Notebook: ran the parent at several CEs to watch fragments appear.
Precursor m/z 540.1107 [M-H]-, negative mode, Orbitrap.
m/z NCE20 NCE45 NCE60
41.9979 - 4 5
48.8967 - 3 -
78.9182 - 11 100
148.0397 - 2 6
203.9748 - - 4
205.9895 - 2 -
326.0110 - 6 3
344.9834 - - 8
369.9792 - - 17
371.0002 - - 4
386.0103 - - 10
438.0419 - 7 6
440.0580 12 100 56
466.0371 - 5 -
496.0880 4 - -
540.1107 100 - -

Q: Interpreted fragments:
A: 440.0580 C22H17BrF2N3-; 369.9792 C17H7BrF2N3-
Q: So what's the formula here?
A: C27H26BrF2N3O2
Q: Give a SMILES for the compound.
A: CC(C)(C)OC(=O)N1CC2(CC2)CC1c1ncc(-c2ccc3c(c2)C(F)(F)c2cc(Br)ccc2-3)[nH]1
